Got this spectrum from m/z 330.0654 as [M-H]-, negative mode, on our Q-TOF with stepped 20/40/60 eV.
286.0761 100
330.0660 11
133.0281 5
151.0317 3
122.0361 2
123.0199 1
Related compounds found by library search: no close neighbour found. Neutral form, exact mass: 331.0724. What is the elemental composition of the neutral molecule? C16H14ClN3O3. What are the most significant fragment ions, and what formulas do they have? 286.0761 C15H13ClN3O-, 151.0317 C9H8Cl-. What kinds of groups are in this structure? carboxylic acid, amide, benzene ring, pyrrolidine, aryl chloride. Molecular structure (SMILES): O=C(O)c1cnc(C(=O)N2CCCC2c2ccccc2Cl)cn1.
